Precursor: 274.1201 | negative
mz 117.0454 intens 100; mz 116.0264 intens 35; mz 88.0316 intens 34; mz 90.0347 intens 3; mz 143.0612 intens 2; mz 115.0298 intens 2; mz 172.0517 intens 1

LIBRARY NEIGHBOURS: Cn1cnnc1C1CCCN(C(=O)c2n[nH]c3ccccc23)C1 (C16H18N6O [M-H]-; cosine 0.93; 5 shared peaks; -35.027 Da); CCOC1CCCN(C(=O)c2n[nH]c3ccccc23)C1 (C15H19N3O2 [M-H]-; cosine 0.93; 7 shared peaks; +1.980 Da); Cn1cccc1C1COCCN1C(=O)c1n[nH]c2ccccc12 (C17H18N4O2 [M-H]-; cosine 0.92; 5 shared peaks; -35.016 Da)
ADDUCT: [M-H]-
CANDIDATE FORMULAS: C14H17N3O3 (+1.4 ppm), C11H18FN3O4 (-2.8 ppm), C12H22NO4P (-4.6 ppm), C8H18N7O2P (+5.2 ppm), C14H17F4N (-8.5 ppm); 16 CHNOPSFCl formulas within 10 ppm
FORMULA: C14H17N3O3
FRAGMENTS: 117.0454 C7H5N2-
GROUPS: carboxylic acid, amide, benzene ring, pyrazole
SMILES: CCC(C)N(CC(=O)O)C(=O)c1n[nH]c2ccccc12
INSTRUMENT: Bruker timsTOF Pro 2
COLLISION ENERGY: 60 eV
CCS: 162.7
